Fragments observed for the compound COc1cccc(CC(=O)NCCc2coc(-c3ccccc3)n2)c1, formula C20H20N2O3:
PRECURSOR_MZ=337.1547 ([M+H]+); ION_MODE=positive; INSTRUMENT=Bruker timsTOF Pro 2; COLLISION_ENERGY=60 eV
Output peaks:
105.0340, 999; 121.0654, 897; 104.0501, 753; 91.0545, 695; 77.0388, 459; 160.0766, 243
117.0706, 222; 115.0547, 164; 69.0339, 111; 144.0809, 96; 103.0547, 48; 65.0389, 38
172.0760, 32; 142.0645, 24; 132.0811, 24; 143.0734, 22
Collision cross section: 183.1
